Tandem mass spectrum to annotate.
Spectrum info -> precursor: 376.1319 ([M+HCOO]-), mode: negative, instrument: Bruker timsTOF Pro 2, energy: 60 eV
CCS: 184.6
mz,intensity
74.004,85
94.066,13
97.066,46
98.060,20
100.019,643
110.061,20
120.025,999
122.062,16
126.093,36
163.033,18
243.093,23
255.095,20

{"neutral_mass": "331.1332", "formula": "C17H18FN3O3", "smiles": "O=C(NC)C12CCOCC1CN(C(=O)c1ccc(F)c(C#N)c1)C2"}
